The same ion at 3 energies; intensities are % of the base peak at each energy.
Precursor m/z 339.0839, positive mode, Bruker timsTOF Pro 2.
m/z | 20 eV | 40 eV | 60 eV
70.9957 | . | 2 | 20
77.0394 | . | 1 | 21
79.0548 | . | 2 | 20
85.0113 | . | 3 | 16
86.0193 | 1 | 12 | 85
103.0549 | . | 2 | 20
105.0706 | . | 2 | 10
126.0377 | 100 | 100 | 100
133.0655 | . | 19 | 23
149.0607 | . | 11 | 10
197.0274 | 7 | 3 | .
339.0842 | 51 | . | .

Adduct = [M+H]+
Formula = C15H18N2O3S2
Smiles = Cc1nc(CNS(=O)(=O)c2ccc3c(c2)CC(C)O3)sc1C
